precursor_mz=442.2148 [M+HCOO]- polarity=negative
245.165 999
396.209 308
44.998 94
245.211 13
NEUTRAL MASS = 397.2166
FORMULA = C23H28FN3O2
FRAGMENTS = 396.209 C23H27FN3O2-, 245.165 C15H21N2O-
NAME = N1-(3-FLUORO-4-METHYLPHENYL)-4-METHYL-N4-[(4-METHYLPHENYL)METHYL]PIPERIDINE-1,4-DICARBOXAMIDE
SMILES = C(=O)(Nc1ccc(C)c(F)c1)N1CCC(C)(C(=O)NCc2ccc(C)cc2)CC1
INSTRUMENT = Orbitrap ID-X
COLLISION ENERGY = NCE 20
